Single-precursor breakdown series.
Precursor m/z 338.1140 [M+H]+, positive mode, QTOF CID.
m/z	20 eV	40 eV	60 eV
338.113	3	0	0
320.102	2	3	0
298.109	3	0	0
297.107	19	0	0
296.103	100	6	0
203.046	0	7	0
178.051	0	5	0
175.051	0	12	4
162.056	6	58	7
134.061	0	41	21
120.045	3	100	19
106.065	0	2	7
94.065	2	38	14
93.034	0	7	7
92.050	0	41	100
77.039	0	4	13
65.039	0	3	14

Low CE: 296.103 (C16H14N3O3+) most intense. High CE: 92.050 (C6H6N+) most intense.
1. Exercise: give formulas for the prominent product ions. 296.103 C16H14N3O3+, 175.051 C9H7N2O2+, 162.056 C9H8NO2+, 134.061 C8H8NO+, 120.045 C7H6NO+, 94.065 C6H8N+, 92.050 C6H6N+, 77.039 C6H5+
2. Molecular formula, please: C18H15N3O4
3. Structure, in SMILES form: c1(NC(=O)c2cccc(NC(C)=O)c2)ccc2c(c1)C(=O)N(C)C2=O
4. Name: 3-acetamido-N-(2-methyl-1,3-dioxo-2,3-dihydro-1H-isoindol-5-yl)benzamide
